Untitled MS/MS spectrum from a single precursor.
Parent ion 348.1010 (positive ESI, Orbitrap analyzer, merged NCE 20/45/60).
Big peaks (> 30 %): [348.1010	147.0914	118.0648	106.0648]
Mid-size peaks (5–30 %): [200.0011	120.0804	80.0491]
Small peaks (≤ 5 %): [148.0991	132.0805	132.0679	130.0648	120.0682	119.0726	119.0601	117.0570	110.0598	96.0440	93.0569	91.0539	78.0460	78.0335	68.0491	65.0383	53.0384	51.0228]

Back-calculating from [M+H]+, 348.1010 - 1.0073 yields a neutral mass of 347.0937 Da.
We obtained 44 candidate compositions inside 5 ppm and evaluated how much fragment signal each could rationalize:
C19H14ClN5 -0.1 ppm, 95%
C16H17N3O4S -0.7 ppm, 100%
C14H11F2N7O2 -1.5 ppm, 100%
C15H15FN5O2P -2.9 ppm, 100%
C16H15ClFN5O -3.4 ppm, 100%
C16H17N3O4S and C14H11F2N7O2 explain the fragments about equally well. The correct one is C16H17N3O4S (-0.7 ppm, RDBE 10).
Breaking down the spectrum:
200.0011 C7H6NO4S+, loss of C9H12N2
147.0914 C9H11N2+, loss of C7H7NO4S
120.0804 C8H10N+, loss of C8H8N2O4S
118.0648 C8H8N+, loss of C8H10N2O4S
106.0648 C7H8N+, loss of C9H10N2O4S
In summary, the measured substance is c1ccc(C2CCN(S(=O)(=O)c3c(C)cccc3[N+](=O)[O-])C2)nc1, of composition C16H17N3O4S.
